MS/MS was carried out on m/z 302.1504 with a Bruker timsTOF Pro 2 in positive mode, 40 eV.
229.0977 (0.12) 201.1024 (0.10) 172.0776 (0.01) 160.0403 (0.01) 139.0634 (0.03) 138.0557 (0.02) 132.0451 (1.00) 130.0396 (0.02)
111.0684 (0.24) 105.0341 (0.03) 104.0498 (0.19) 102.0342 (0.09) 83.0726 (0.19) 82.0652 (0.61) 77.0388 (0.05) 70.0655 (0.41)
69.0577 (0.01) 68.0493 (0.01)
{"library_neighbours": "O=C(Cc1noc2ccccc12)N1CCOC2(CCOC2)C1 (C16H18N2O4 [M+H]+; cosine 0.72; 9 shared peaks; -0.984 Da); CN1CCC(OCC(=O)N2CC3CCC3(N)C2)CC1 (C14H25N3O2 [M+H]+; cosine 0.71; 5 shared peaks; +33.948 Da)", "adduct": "[M+H]+", "candidate_formulas": "C16H19N3O3 (+1.6 ppm), C14H24NO4P (-3.9 ppm), C9H16FN9O2 (+6.7 ppm), C8H24ClN7OS (-6.8 ppm), C12H25ClFNO4 (-8.3 ppm); 31 CHNOPSFCl formulas within 10 ppm", "formula": "C16H19N3O3", "precursor_ion": "C16H20N3O3+", "fragments": "132.0451 C8H6NO+; 82.0652 C5H8N+; 70.0655 C4H8N+", "diagnostic_ions": "77.0388 = phenyl, 70.0655 = pyrrolinium (proline/pyrrolidine immonium)", "smiles": "C(=O)(COc1ccccc1C#N)N1CCCC1C(=O)N(C)C"}
